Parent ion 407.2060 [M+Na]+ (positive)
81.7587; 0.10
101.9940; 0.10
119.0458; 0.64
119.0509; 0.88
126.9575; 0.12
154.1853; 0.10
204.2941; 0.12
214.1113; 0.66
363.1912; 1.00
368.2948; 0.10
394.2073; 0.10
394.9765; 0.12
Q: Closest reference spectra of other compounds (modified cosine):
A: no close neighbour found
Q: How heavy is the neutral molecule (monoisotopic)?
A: 384.2161
Q: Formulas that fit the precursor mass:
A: C16H31F3N4OS (-0.7 ppm), C21H28N4O3 (+1.7 ppm), C17H33FO8 (+2.2 ppm), C15H33ClN4O5 (+7.4 ppm), C18H30ClFN6 (-9.6 ppm); 58 CHNOPSFCl formulas within 10 ppm
Q: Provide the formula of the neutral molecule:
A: C21H28N4O3
Q: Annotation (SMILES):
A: CN(C)Cc1cccc(C(=O)N2CCCCC2c2nnc(C3CCCO3)o2)c1
Q: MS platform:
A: Bruker timsTOF Pro 2
Q: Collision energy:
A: 40 eV
Q: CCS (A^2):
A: 224.9
